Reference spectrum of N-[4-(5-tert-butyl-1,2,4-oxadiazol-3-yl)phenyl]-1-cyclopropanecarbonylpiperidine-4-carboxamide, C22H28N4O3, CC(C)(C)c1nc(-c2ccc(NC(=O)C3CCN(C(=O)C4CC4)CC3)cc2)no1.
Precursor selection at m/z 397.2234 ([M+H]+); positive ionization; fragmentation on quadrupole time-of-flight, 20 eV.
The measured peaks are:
397.224 / 100 "C22H29N4O3+", 180.103 / 65 "C10H14NO2+", 112.076 / 28 "C6H10NO+", 313.167 / 18 "C17H21N4O2+", 152.108 / 13 "C9H14NO+", 329.199 / 12 "C18H25N4O2+", 218.130 / 4 "C12H16N3O+"
Collision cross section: 214.3
